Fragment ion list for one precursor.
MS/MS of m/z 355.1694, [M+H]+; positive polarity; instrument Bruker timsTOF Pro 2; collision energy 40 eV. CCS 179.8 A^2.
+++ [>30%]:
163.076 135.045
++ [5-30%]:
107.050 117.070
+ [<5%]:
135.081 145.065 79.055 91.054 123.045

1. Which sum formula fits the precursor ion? C17H27N2O4S+
2. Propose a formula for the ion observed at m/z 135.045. C8H7O2+
3. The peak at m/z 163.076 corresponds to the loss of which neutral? C7H16N2O2S
4. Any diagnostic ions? 91.054 = benzyl/tropylium
5. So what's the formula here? C17H26N2O4S
6. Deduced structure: CS(=O)(=O)NC1CCCCC1NCc1cccc2c1OCCCO2
